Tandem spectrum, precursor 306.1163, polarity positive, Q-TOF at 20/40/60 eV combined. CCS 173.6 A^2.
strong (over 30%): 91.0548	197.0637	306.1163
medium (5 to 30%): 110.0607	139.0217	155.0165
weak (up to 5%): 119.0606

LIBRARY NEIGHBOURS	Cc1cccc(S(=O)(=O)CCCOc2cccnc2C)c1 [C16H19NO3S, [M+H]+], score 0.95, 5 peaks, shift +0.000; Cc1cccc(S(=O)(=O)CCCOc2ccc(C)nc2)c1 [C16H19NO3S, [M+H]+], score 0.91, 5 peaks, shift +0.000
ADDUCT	[M+H]+
NEUTRAL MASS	305.1086
CANDIDATE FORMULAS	C16H19NO3S (+1.5 ppm), C11H14F3N5O2 (-3.1 ppm), C9H22ClFN3O3P (+6.2 ppm), C10H19ClF3N3O2 (-9.1 ppm), C12H21ClN3O2P (+9.9 ppm); 38 CHNOPSFCl formulas within 10 ppm
FORMULA	C16H19NO3S
PRECURSOR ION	C16H20NO3S+
GROUPS	sulfone; benzene ring; pyridine
SMILES	Cc1ccc(S(=O)(=O)CCCOc2ccc(C)nc2)cc1
NAME	2-methyl-5-[3-(4-methylbenzenesulfonyl)propoxy]pyridine
